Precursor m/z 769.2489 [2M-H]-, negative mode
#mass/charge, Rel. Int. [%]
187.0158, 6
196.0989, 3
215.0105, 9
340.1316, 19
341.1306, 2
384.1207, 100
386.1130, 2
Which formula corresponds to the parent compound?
C17H21F2N3O3S
MS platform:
Bruker timsTOF Pro 2
Energy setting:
40 eV
Collision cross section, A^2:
273.3
